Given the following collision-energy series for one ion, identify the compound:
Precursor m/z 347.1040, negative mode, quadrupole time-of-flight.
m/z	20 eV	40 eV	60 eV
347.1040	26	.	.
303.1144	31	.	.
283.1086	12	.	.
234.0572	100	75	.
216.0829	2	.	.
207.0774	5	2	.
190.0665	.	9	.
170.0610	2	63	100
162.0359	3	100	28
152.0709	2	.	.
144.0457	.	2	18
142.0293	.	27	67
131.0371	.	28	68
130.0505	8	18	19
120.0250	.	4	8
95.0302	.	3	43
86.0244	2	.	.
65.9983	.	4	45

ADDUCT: [M-H]-
FRAGMENTS: 303.1144 C16H16FN2O3-, 283.1086 C16H15N2O3-, 170.0610 C11H8NO-, 162.0359 C9H5FNO-, 144.0457 C9H6NO-, 142.0293 C9H4NO-, 130.0505 C5H8NO3-, 95.0302 C6H4F-
FORMULA: C17H17FN2O5
NAME: 4-{3-[5-(2-fluorophenyl)-1,3-oxazol-2-yl]propanoyl}morpholine-3-carboxylic acid
SMILES: O=C(O)C1COCCN1C(=O)CCc1ncc(-c2ccccc2F)o1
